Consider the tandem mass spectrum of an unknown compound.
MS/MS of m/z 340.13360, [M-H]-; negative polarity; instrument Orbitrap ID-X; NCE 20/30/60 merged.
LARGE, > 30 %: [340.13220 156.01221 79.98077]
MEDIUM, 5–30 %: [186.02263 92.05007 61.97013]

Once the [M-H]- adduct is accounted for, M = 340.13360 + 1.0073 = 341.1409 Da.
How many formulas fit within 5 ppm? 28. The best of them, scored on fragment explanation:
C15H23N3O4S -0.1 ppm, 100%
C10H24ClN7O2S +2.4 ppm, 100%
C12H24FN3O5S -3.5 ppm, 100%
C13H28NO5PS -5.0 ppm, 100%
Candidate C15H23N3O4S preferred (-0.1 ppm, RDBE 6); candidates such as C10H24ClN7O2S achieve the same coverage only with more heteroatom kinds.
Fragment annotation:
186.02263 C7H8NO3S-, loss of C8H14N2O
156.01221 C6H6NO2S-, loss of C9H16N2O2
92.05007 C6H6N-, loss of C9H16N2O4S
79.98077 H2NO2S-, loss of C15H20N2O2
61.97013 NOS-, loss of C15H22N2O3
Interpreted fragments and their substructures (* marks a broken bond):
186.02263 *c1cc(S(N)(=O)=O)ccc1OC
156.01221 *c1ccc(S(N)(=O)=O)cc1*
79.98077 *S(N)(=O)=O
Name: Levosulpiride; Formula: C15H23N3O4S; SMILES: CCN1CCCC1CNC(=O)c1cc(S(N)(=O)=O)ccc1OC
Into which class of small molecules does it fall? Benzene and substituted derivatives / Benzenesulfonamides
